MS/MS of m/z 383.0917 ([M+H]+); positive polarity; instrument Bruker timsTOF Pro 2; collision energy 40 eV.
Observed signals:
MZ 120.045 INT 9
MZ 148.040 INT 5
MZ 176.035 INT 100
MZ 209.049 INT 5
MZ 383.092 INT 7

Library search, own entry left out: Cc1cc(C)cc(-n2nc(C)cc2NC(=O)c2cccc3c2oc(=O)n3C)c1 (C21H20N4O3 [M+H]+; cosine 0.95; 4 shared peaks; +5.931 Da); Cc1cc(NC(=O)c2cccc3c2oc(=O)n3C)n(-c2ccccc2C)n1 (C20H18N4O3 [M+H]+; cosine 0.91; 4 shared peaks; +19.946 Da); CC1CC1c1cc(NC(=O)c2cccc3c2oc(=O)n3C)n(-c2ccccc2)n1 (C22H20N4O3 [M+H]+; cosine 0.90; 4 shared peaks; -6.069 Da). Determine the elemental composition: C19H15ClN4O3. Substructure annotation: amide; benzene ring; pyrazole; aryl chloride. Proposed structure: Cc1cc(NC(=O)c2cccc3c2oc(=O)n3C)n(-c2ccc(Cl)cc2)n1.
